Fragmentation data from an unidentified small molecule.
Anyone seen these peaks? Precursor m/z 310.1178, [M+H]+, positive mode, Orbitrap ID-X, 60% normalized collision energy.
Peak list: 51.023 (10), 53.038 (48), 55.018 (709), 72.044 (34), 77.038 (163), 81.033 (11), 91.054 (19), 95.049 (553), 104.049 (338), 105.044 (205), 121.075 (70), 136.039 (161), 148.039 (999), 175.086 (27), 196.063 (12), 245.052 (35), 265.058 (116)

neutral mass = 309.1113
formula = C17H15N3O3
groups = amide, benzene ring
smiles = O=C(CCn1c(=O)oc2ccccc21)NN=Cc1ccccc1
